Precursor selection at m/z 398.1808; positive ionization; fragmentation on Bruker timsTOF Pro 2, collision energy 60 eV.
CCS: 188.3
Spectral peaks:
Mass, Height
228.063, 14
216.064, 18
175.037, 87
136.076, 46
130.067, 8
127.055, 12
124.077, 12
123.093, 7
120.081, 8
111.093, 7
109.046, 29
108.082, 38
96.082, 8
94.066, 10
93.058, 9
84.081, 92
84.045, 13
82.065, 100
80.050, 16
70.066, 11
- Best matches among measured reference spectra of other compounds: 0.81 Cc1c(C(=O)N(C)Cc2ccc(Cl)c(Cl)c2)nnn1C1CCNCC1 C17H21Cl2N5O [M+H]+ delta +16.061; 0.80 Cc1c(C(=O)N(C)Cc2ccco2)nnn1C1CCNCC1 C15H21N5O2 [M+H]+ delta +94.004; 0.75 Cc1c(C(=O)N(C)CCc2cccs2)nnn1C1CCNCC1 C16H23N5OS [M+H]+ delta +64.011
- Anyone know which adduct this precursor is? [M+H]+
- Possible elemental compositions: C18H22F3N5O2 (+2.4 ppm), C23H25ClFN3 (+3.6 ppm), C18H20FN9O (-10.0 ppm); 91 CHNOPSFCl formulas within 10 ppm
- Molecular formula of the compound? C18H22F3N5O2
- Deduce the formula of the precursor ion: C18H23F3N5O2+
- Peak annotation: 175.037 C8H6F3O+; 84.081 C5H10N+; 82.065 C5H8N+
- What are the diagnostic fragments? 84.081 = tetrahydropyridinium (piperidine type)
- How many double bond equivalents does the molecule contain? 9
- Structure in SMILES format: Cc1c(C(=O)N(C)Cc2cccc(OC(F)(F)F)c2)nnn1C1CCNCC1
